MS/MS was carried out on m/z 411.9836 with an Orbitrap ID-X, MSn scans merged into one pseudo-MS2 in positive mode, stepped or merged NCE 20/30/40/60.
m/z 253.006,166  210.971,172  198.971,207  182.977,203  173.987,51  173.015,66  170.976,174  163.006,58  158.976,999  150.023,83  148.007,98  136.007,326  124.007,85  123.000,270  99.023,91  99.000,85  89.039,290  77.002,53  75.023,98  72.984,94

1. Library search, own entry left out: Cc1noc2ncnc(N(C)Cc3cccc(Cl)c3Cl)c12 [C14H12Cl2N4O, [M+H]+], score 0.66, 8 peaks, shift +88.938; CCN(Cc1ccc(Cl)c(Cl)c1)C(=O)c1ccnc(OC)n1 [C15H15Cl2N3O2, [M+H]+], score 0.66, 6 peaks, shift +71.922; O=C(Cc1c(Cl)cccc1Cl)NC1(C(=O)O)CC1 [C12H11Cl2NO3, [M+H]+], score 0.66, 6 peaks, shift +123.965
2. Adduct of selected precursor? [M+H]+
3. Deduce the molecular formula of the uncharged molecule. C19H13Cl4NO
4. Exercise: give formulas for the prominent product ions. 253.006 C12H9Cl2NO+, 210.971 C10H5Cl2O+, 198.971 C9H5Cl2O+, 182.977 C9H5Cl2+, 170.976 C8H5Cl2+, 148.007 C9H5Cl+, 136.007 C8H5Cl+, 75.023 C6H3+
5. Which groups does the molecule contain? ketone; secondary amine; benzene ring; aryl chloride
6. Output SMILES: C1(=O)C(=Cc2ccc(Cl)c(Cl)c2)CNCC1=Cc1ccc(Cl)c(Cl)c1
